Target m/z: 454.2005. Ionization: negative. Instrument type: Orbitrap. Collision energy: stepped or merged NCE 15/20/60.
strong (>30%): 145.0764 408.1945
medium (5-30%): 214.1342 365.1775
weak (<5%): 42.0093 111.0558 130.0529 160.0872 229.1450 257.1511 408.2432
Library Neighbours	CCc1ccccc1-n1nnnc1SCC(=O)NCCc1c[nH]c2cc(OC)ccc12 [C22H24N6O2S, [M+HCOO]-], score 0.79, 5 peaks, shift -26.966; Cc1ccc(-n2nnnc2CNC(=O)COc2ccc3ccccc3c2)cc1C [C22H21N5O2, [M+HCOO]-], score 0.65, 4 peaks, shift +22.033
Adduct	[M+HCOO]-
Neutral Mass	409.2026
Candidate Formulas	C21H24FN7O (-0.8 ppm), C15H32ClN7O2S (-0.9 ppm), C23H28ClN5 (-2.5 ppm); 45 CHNOPSFCl formulas within 5 ppm
Formula	C21H24FN7O
Rdbe	13
Groups	urea; benzene ring; piperazine; aryl fluoride
Name	4-[1-(3-ETHYLPHENYL)-1H-1,2,3,4-TETRAZOL-5-YL]-N-(3-FLUORO-4-METHYLPHENYL)PIPERAZINE-1-CARBOXAMIDE
Smiles	CCc1cccc(-n2nnnc2N2CCN(C(=O)Nc3ccc(C)c(F)c3)CC2)c1
